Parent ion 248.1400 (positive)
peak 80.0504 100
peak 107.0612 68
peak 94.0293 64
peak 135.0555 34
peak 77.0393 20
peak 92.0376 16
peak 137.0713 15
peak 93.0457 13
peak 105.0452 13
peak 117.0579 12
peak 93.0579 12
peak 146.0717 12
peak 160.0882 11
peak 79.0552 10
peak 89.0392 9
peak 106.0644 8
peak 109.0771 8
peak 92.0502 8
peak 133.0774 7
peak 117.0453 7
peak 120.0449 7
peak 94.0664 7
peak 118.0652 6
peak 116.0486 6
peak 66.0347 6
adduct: [M+H]+
formula: C13H17N3O2
precursor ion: C13H18N3O2+
groups: amide, pyrimidine
smiles: Cc1ncc(C(=O)N(C2CC2)C2COC2)c(C)n1
instrument: Bruker timsTOF Pro 2
collision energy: 60 eV
ccs: 158.9
